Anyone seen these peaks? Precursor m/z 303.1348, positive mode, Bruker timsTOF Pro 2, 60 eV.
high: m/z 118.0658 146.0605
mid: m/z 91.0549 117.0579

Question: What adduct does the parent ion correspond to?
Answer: [M+H]+
Question: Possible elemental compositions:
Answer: C16H24ClFS (+1.3 ppm), C12H25F2O2PS (-1.9 ppm), C16H18N2O4 (+2.9 ppm), C15H21F2O2P (+9.3 ppm); 40 CHNOPSFCl formulas within 10 ppm
Question: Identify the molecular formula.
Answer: C16H18N2O4
Question: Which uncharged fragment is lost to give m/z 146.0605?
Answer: C7H11NO3
Question: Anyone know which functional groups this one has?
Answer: carboxylic acid, amide, benzene ring, pyrrolidine
Question: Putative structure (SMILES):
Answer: CC(=O)N1CCc2cc(C(=O)N3CCC(C(=O)O)C3)ccc21
Question: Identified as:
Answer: 1-(1-acetyl-2,3-dihydro-1H-indole-5-carbonyl)pyrrolidine-3-carboxylic acid
